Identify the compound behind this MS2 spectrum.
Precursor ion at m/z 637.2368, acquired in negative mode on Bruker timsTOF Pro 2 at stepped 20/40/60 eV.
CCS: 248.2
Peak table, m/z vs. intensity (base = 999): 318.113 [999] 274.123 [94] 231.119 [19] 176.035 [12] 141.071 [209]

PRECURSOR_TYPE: [2M-H]-. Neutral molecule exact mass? 319.1208. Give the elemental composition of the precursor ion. C40H33N2O6-. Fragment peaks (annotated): 318.113 C20H16NO3-, 274.123 C19H16NO-, 141.071 C11H9-. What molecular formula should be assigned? C20H17NO3. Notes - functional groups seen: carboxylic acid, amide, benzene ring. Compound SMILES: O=C(Cc1cccc2ccccc12)NCc1ccc(C(=O)O)cc1.
